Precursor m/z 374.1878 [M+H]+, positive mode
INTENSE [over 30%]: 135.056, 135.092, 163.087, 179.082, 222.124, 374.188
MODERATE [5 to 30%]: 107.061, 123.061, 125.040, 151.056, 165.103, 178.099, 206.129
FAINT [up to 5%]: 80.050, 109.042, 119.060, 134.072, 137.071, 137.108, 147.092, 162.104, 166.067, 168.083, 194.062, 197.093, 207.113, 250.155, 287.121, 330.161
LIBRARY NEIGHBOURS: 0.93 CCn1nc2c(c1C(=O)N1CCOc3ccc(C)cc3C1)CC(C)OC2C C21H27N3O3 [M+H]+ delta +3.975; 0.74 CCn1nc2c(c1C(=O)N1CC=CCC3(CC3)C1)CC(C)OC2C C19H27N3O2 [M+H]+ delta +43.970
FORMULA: C20H24FN3O3
FRAGMENTS: 222.124 C11H16N3O2+; 165.103 C9H13N2O+; 151.056 C9H8FO+; 125.040 C7H6FO+; 123.061 C8H8F+
GROUPS: amide; benzene ring; pyrazole; aryl fluoride
SMILES: CCn1nc2c(c1C(=O)N1CCOc3ccc(F)cc3C1)CC(C)OC2C
INSTRUMENT: Bruker timsTOF Pro 2
COLLISION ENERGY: 40 eV
CCS: 185.5
